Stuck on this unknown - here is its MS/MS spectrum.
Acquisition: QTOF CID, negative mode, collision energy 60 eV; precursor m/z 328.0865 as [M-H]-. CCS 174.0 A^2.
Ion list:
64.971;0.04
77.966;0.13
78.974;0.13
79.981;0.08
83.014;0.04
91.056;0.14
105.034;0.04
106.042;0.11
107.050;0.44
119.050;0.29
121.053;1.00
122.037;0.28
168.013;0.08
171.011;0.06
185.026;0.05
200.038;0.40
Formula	C14H19NO6S
Smiles	COc1ccc(C)cc1S(=O)(=O)N1CCOC(CC(=O)O)C1
Name	2-[4-(2-methoxy-5-methylbenzenesulfonyl)morpholin-2-yl]acetic acid
